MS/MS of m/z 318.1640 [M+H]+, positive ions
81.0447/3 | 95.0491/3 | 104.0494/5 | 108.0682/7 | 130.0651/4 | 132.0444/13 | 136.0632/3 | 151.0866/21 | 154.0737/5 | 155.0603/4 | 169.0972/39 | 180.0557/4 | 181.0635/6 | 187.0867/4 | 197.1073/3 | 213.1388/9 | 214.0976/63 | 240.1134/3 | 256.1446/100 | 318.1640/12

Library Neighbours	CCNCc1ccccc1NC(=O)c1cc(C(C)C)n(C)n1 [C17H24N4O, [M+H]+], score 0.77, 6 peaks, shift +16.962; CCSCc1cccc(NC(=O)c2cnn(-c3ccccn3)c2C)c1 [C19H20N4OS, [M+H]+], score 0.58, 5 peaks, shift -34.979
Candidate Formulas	C11H22F3N3O4 (+1.5 ppm), C17H23N3OS (+1.7 ppm), C16H25ClFNO2 (+3.0 ppm), C15H25FNO3P (+3.5 ppm), C22H20FN (-4.0 ppm); 14 CHNOPSFCl formulas within 5 ppm
Formula	C17H23N3OS
Smiles	CCSCc1cccc(NC(=O)c2cc(C(C)C)n(C)n2)c1
Instrument	Orbitrap ID-X, MSn scans merged into one pseudo-MS2
Collision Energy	merged NCE 15/20/30/40/60
